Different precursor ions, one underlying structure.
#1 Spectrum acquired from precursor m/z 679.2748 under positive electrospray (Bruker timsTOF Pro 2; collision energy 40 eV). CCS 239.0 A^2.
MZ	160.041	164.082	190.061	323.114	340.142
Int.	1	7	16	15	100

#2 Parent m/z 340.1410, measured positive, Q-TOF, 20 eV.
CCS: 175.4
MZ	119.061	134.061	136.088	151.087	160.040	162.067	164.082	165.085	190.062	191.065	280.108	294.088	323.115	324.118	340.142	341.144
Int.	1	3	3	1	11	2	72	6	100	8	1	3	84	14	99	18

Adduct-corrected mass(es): 339.1338 from 679.2748 as [2M+H]+; 339.1337 from 340.1410 as [M+H]+.
Formula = C17H17N5O3
Fragments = from the [M+H]+ precursor, 323.115 C17H15N4O3+; 294.088 C16H12N3O3+; 190.062 C9H8N3O2+; 164.082 C8H10N3O+; 160.040 C9H6NO2+
Smiles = Cn1nc(-c2ccco2)cc1NC(=O)NCc1cccc(C(N)=O)c1
